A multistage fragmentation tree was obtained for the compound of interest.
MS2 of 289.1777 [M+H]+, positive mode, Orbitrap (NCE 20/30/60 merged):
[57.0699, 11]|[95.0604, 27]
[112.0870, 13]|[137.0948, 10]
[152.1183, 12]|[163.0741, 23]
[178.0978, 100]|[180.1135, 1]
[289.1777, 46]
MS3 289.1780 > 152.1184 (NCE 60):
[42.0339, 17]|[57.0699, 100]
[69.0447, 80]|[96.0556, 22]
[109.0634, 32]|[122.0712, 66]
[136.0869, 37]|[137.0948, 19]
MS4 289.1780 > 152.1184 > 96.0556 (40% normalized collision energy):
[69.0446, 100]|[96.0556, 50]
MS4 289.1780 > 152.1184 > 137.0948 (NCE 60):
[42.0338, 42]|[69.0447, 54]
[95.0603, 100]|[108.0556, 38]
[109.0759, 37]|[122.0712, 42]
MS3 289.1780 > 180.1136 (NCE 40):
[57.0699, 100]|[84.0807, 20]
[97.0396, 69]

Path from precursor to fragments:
C14H21N6O+ -(C6H7N3O)-> C8H14N3+ -(C4H8)-> C4H6N3+
C14H21N6O+ -(C6H7N3O)-> C8H14N3+ -(CH3)-> C7H11N3+
C14H21N6O+ -(C5H7N3)-> C9H14N3O+
formula	C14H20N6O
smiles	Cn1cc(CNC(=O)Nc2cnc(C(C)(C)C)nc2)cn1
